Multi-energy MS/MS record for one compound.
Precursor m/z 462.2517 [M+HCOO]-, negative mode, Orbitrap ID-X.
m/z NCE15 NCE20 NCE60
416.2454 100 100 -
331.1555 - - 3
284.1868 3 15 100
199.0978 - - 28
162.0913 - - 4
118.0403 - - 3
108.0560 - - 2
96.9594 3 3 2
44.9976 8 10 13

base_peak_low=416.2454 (C25H30N5O-); base_peak_high=284.1868 (C16H22N5-)
- Identify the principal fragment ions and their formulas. 416.2454 C25H30N5O-, 284.1868 C16H22N5-
- Identify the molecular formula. C25H31N5O
- Structure, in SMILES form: O=C(CCc1ccccc1)N1CCCC2(C1)Nc1cccnc1N=C2NC1CCCC1
